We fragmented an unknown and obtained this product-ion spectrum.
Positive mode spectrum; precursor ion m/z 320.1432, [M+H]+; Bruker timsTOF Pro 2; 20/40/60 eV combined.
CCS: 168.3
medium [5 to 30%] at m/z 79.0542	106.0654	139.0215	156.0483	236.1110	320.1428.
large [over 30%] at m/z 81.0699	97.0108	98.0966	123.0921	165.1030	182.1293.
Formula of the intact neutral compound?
C16H21N3O2S
Tentative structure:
C1(NC(=O)CCc2cccs2)(c2noc(C)n2)CCCCC1
State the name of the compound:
N-[1-(5-methyl-1,2,4-oxadiazol-3-yl)cyclohexyl]-3-(thiophen-2-yl)propanamide
